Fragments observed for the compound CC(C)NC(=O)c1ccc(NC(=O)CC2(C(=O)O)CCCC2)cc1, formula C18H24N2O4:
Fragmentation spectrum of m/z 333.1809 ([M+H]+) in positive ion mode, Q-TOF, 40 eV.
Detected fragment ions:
[83.085, 0.322] [C6H11+]
[94.065, 0.118] [C6H8N+]
[109.065, 0.082] [C7H9O+]
[120.045, 1.000] [C7H6NO+]
[137.071, 0.211] [C7H9N2O+]
[146.024, 0.120] [C8H4NO2+]
[160.111, 0.084]
[163.051, 0.553] [C8H7N2O2+]
[179.119, 0.082] [C10H15N2O+]
[202.123, 0.202] [C13H16NO+]
[203.120, 0.195] [C12H15N2O+]
[205.098, 0.191] [C11H13N2O2+]
[228.102, 0.097] [C14H14NO2+]
[245.128, 0.190] [C14H17N2O2+]
[256.096, 0.106] [C15H14NO3+]
[287.176, 0.139] [C17H23N2O2+]
Collision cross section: 189.0
